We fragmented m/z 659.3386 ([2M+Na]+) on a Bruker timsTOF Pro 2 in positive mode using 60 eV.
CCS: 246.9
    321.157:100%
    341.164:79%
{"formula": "C18H23FN2O2"}
